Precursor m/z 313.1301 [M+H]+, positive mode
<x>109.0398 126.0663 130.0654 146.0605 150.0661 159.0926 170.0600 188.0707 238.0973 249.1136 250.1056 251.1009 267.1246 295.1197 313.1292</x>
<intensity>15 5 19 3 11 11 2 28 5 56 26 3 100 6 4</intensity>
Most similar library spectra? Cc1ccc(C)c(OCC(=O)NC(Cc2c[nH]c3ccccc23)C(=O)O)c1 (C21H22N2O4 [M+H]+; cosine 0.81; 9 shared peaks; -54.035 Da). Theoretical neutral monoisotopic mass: 312.1222. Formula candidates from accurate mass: C16H16N4O3 (+1.9 ppm), C13H20ClF3N2O (+3.8 ppm), C12H20F3N2O2P (+4.4 ppm), C10H18F2N4O5 (-5.5 ppm), C9H21N4O6P (+9.5 ppm); 42 CHNOPSFCl formulas within 10 ppm. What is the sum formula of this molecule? C16H16N4O3. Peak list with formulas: 267.1246 C15H15N4O+, 249.1136 C15H13N4+, 188.0707 C11H10NO2+, 130.0654 C9H8N+, 109.0398 C5H5N2O+. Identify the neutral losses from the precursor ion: CH2O2 (formic acid (or H2O + CO)) to 267.1246. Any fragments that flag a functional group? 159.0926 = tryptophan immonium; 130.0654 = indolylmethyl (quinolinium). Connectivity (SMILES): Cc1cc(C(=O)NC(Cc2c[nH]c3ccccc23)C(=O)O)n[nH]1. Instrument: Bruker timsTOF Pro 2. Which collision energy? 20 eV. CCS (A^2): 169.1.
